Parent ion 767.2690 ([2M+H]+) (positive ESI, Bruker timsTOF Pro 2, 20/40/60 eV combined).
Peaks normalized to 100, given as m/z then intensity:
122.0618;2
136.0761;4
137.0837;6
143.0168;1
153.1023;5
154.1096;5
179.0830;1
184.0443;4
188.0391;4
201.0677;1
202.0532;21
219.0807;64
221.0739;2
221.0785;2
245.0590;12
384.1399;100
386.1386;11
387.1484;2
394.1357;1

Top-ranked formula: C17H22FN3O4S
Unsaturation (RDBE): 8
Structure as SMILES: CNC(=O)C1CCS(=O)(=O)C12CN(C(=O)NCCc1cccc(F)c1)C2
